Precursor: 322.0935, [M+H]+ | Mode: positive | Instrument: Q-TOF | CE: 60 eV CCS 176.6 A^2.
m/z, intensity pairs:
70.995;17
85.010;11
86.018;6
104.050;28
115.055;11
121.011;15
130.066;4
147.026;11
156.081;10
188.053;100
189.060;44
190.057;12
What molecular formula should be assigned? C16H19NO2S2. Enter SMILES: Cc1nc(-c2ccccc2)sc1CS(=O)(=O)C1CCCC1. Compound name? 5-[(cyclopentanesulfonyl)methyl]-4-methyl-2-phenyl-1,3-thiazole.
